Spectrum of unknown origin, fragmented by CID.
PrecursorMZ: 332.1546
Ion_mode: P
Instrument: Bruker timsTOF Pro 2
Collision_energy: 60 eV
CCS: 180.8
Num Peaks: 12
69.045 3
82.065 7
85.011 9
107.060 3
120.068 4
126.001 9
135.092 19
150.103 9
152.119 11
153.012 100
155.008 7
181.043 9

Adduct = [M+H]+
Neutral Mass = 331.1467
Formula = C16H21N5OS
Smiles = O=C(Nc1nc(C2CCC2)cs1)N1CCC(c2ncc[nH]2)CC1
Name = N-(4-cyclobutyl-1,3-thiazol-2-yl)-4-(1H-imidazol-2-yl)piperidine-1-carboxamide
